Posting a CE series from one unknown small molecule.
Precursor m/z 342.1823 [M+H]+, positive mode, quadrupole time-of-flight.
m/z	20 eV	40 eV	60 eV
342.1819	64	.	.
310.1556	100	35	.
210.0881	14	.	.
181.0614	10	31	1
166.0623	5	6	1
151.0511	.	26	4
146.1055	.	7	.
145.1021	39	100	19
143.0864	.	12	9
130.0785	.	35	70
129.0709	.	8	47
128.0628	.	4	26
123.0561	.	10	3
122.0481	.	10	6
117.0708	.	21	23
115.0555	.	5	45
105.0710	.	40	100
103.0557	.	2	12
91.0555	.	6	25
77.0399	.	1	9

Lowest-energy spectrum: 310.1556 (C18H20N3O2+) on top. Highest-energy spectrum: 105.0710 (C8H9+) on top.
- Assign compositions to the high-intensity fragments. 310.1556 C18H20N3O2+; 210.0881 C9H12N3O3+; 181.0614 C8H9N2O3+; 151.0511 C7H7N2O2+; 145.1021 C11H13+; 143.0864 C11H11+; 130.0785 C10H10+; 129.0709 C10H9+
- Best-fit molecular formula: C19H23N3O3
- Inferred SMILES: COCCn1nc(C(=O)N2CCCC2c2cccc(C)c2)ccc1=O
